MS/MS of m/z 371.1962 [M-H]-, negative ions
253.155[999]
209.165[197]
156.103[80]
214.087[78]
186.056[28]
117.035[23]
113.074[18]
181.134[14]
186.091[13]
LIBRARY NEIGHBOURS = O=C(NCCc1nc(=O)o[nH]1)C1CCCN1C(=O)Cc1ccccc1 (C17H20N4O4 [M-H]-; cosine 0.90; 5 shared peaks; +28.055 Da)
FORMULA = C21H28N2O4
SMILES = O=C(O)CCC1CCCN(C(=O)C2CCCN2C(=O)Cc2ccccc2)C1
NAME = 3-{1-[1-(2-phenylacetyl)pyrrolidine-2-carbonyl]piperidin-3-yl}propanoic acid
INSTRUMENT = Bruker timsTOF Pro 2
COLLISION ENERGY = 40 eV
CCS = 196.6
